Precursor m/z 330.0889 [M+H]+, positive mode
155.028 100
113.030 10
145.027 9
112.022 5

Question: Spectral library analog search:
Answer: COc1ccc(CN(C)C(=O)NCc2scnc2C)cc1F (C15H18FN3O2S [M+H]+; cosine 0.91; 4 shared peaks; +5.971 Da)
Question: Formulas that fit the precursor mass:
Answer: C14H14F3N3OS (+2.0 ppm), C12H16F4NO3P (+3.7 ppm), C11H21ClFN3OS2 (+5.4 ppm), C9H17FN3O7P (+8.5 ppm); 71 CHNOPSFCl formulas within 10 ppm
Question: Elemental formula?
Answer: C14H14F3N3OS
Question: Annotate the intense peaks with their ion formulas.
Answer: 155.028 C6H7N2OS+, 145.027 C7H4F3+
Question: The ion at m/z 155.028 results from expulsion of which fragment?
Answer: C8H8F3N
Question: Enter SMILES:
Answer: Cc1ncsc1CNC(=O)N(C)Cc1cc(F)c(F)c(F)c1
Question: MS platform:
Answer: Bruker timsTOF Pro 2
Question: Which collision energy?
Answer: 40 eV
Question: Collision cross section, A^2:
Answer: 172.3
